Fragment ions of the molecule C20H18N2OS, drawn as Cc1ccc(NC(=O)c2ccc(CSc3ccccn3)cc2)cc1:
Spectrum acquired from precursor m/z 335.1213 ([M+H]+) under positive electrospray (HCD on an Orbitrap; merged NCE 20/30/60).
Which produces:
m/z 66.0460  3, 89.0382  8 [C7H5+], 90.0460  21 [C7H6+], 91.0539  3 [C7H7+], 107.0489  3 [C7H7O+], 118.0410  67 [C8H6O+], 119.0489  100 [C8H7O+], 167.0728  3 [C12H9N+], 181.0882  4 [C13H11N+], 196.1119  15 [C14H14N+], 224.1070  53 [C15H14NO+], 335.1209  57 [C20H19N2OS+].
